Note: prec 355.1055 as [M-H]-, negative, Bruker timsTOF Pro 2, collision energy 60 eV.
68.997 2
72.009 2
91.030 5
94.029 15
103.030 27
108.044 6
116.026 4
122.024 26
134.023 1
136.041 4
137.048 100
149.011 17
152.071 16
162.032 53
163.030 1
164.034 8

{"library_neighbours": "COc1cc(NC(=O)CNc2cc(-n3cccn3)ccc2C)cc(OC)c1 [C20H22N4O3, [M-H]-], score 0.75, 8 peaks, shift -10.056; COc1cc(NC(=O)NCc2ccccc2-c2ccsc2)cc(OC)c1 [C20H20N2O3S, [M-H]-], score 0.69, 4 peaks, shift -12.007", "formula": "C17H16N4O5", "precursor_ion": "C17H15N4O5-", "fragments": "164.034 C8H6NO3-, 162.032 C7H4N3O2-, 152.071 C8H10NO2-, 116.026 C6H2N3-, 108.044 C6H6NO-", "smiles": "O=C(Cn1c(-c2ccccn2)noc1=O)Nc1cc(OC)cc(OC)c1", "name": "N-(3,5-dimethoxyphenyl)-2-[5-oxo-3-(pyridin-2-yl)-4,5-dihydro-1,2,4-oxadiazol-4-yl]acetamide"}
